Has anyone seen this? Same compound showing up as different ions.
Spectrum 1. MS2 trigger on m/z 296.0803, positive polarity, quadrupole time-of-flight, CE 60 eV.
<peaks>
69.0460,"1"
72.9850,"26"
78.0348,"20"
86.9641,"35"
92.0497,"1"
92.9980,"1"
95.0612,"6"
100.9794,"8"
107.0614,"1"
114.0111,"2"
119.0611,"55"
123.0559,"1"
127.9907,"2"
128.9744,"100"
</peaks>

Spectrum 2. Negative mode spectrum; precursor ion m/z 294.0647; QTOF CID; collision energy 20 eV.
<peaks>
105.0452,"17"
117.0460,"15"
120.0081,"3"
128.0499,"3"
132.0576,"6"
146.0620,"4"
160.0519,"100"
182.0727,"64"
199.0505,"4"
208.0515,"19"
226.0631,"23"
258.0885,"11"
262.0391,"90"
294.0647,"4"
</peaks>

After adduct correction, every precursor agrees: 295.0730 from 296.0803 as [M+H]+, 295.0720 from 294.0647 as [M-H]-.
Identify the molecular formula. C13H14ClN3O3. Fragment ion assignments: from the [M+H]+ precursor, 128.9744 C5H2ClO2+, 119.0611 C7H7N2+, 100.9794 C4H2ClO+, 78.0348 C5H4N+, 72.9850 C3H2Cl+. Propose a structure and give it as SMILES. COC1CC(c2ncc[nH]2)N(C(=O)c2ccoc2Cl)C1.
